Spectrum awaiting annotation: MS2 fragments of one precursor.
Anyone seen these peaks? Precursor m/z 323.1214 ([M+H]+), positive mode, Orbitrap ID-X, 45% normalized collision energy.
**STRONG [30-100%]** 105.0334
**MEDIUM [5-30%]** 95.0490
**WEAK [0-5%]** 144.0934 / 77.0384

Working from [M+H]+: M = 323.1214 - 1.0073 = 322.1141 Da.
5 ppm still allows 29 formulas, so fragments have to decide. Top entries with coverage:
C13H17F3N2O4 +0.3 ppm, 100%
C19H18N2OS +0.4 ppm, 100%
C11H14N8O4 +1.0 ppm, 100%
C14H21F2O4P -1.3 ppm, 100%
C18H20ClFO2 +1.7 ppm, 100%
Candidates C19H18N2OS and C11H14N8O4 share identical fragment coverage; final call C19H18N2OS (+0.4 ppm, RDBE 12).
So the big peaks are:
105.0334 C7H5O+, loss of C12H14N2S; benzoyl
77.0384 C6H5+, loss of C13H14N2OS; phenyl
Matched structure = INH6, C19H18N2OS, Cc1cc(C)c(-c2csc(NC(=O)c3ccccc3)n2)c(C)c1
